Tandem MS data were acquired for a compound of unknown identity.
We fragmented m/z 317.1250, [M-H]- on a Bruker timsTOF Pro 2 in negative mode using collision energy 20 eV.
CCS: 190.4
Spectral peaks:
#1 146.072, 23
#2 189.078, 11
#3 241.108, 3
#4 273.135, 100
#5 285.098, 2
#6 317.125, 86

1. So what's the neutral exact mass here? 318.1328
2. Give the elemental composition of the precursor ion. C15H17N4O4-
3. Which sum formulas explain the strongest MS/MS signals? 273.135 C14H17N4O2-; 241.108 C13H13N4O-; 189.078 C9H9N4O-; 146.072 C8H8N3-
4. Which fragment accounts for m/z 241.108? C13H13N4O-
5. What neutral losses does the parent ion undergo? CO2 (carbon dioxide) to 273.135
6. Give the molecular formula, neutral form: C15H18N4O4
7. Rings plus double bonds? 9
8. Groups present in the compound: carboxylic acid; amide; methoxy; pyridine; pyrrolidine; pyrazole
9. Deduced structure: COC1(C(=O)O)CCN(C(=O)c2cnc3c(c2)c(C)nn3C)C1
